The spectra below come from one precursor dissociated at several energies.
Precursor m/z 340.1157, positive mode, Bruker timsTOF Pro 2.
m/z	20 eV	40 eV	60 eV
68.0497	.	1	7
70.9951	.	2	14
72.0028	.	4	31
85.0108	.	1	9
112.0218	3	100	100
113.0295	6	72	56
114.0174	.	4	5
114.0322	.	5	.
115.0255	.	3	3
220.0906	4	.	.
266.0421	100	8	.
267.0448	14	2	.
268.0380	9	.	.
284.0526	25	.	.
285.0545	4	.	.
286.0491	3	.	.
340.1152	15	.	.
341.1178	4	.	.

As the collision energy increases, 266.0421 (C11H12N3OS2+) gives way to 112.0218 (C5H6NS+) as the dominant ion.
Which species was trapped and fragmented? [M+H]+. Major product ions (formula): 284.0526 C11H14N3O2S2+; 266.0421 C11H12N3OS2+; 113.0295 C5H7NS+; 112.0218 C5H6NS+. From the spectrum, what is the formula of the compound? C15H21N3O2S2. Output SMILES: Cc1csc(CN(C)c2ccc(S(=O)(=O)C(C)(C)C)nc2)n1.
